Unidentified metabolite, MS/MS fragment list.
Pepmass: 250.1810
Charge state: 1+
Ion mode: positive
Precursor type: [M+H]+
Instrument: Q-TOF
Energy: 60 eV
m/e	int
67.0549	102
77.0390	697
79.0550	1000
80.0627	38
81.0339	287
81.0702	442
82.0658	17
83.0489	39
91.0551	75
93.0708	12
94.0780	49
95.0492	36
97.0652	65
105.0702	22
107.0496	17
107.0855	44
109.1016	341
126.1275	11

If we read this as [M+H]+, the neutral should be 250.1810 - 1.0073 = 249.1737 Da.
Candidates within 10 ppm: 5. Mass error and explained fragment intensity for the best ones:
C8H23N7S +0.6 ppm, 34%
C15H23NO2 +3.4 ppm, 100%
C10H24ClN5 +6.8 ppm, 1%
C8H20FN7O +9.6 ppm, 34%
The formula C15H23NO2 best accounts for the observed fragments, at +3.4 ppm and RDBE 5.
Consistent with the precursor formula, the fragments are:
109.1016 C8H13+, loss of C7H11NO2
97.0652 C6H9O+, loss of C9H15NO
94.0780 C7H10+, loss of C8H14NO2
91.0551 C7H7+, loss of C8H17NO2
81.0702 C6H9+, loss of C9H15NO2
81.0339 C5H5O+, loss of C10H19NO
79.0550 C6H7+, loss of C9H17NO2
77.0390 C6H5+, loss of C9H19NO2
67.0549 C5H7+, loss of C10H17NO2
These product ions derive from O=C(NCC1CC2CCC1C2)C1CC2CCC1O2, molecular formula C15H23NO2.
